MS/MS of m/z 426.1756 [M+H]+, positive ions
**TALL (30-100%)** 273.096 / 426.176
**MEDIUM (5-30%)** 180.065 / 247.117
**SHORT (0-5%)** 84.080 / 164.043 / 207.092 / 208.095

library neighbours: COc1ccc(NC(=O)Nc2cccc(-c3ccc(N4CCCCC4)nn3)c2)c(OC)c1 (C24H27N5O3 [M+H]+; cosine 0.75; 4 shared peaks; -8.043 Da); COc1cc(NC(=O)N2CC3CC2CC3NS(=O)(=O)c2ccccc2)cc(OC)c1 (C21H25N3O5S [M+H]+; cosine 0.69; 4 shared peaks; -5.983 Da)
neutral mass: 425.1675
formula: C19H22F3N5O3
precursor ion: C19H23F3N5O3+
smiles: c1c(NC(=O)N2CCC(Nc3cc(C(F)(F)F)ncn3)CC2)ccc(OC)c1OC
instrument: Orbitrap ID-X
collision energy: NCE 20
